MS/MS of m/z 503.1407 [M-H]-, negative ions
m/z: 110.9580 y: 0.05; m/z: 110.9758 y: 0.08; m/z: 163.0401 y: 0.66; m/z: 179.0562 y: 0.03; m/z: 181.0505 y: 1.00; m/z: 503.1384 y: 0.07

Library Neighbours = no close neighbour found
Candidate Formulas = C21H28O14 (+0.1 ppm), C14H30ClF4N6O3PS (+3.5 ppm), C15H21F5N8O6 (-4.8 ppm); 245 CHNOPSFCl formulas within 5 ppm
Formula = C21H28O14
Class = Carbohydrates and carbohydrate conjugates
Smiles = Cc1c2cc(c(C(=O)O)c1C)OC1OC(C(O)C(O)C1O)C(O)C(O)C1OC(O2)C(O)C(O)C1O
Instrument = Orbitrap ID-X
Collision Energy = 20% (normalized)
